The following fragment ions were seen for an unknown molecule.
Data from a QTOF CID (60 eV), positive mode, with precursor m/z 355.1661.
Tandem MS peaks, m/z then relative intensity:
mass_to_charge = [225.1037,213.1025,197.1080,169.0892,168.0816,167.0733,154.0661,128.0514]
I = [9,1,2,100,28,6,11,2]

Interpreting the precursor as [M+H]+ gives M = 355.1661 - 1.0073, i.e. 354.1588 Da.
Elemental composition C20H22N2O4 (+2.4 ppm, RDBE 11), picked from 63 formulas within 10 ppm.
Fragments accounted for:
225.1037 C14H13N2O+, loss of C6H10O3
169.0892 C12H11N+, loss of C8H12NO4
168.0816 C12H10N+, loss of C8H13NO4
167.0733 C12H9N+, loss of C8H14NO4
154.0661 C11H8N+, loss of C9H15NO4
Fragments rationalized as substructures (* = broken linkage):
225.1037 *CNC(=O)c1cc(C2CC2)nc2ccccc12
169.0892 *c1cc(C2CC2)nc2ccccc12
168.0816 *c1cc(C2CC2)nc2ccccc12
167.0733 *c1cc(C2CC2)nc2ccccc12
In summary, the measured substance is O=C(NCC1(C(=O)O)CCOCC1)c1cc(C2CC2)nc2ccccc12, of composition C20H22N2O4.
